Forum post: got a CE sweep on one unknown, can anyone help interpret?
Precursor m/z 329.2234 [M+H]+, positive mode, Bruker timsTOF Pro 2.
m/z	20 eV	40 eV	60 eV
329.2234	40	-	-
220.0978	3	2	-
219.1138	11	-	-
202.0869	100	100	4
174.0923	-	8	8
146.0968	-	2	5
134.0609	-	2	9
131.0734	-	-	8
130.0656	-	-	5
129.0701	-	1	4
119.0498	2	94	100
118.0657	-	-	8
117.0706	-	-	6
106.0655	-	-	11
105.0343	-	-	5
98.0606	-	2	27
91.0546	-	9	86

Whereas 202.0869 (C12H12NO2+) is the most intense fragment under gentle conditions, 119.0498 (C8H7O+) prevails under harsh ones.
Question: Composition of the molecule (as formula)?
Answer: C20H28N2O2
Question: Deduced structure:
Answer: CCCC1(CNC(=O)c2cccc(CN3CCCC3=O)c2)CCC1
